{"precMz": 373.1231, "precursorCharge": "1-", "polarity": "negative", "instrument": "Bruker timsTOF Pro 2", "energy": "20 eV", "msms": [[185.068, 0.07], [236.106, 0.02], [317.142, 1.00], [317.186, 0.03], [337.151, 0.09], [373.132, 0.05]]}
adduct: [M+Cl]-
neutral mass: 338.1543
candidate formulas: C15H24F2O6 (-1.2 ppm), C19H19FN4O (-1.7 ppm), C12H16F2N10 (+2.8 ppm), C19H24F2OS (+6.2 ppm), C11H23F5N4S (-7.9 ppm); 49 CHNOPSFCl formulas within 10 ppm
formula: C19H19FN4O
precursor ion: C19H19ClFN4O-
fragments: 337.151 C19H18FN4O-, 317.142 C19H17N4O-
smiles: CC(C)(C(=O)Nc1cccc(Cn2cncn2)c1)c1ccccc1F
name: 2-(2-fluorophenyl)-2-methyl-N-{3-[(1H-1,2,4-triazol-1-yl)methyl]phenyl}propanamide
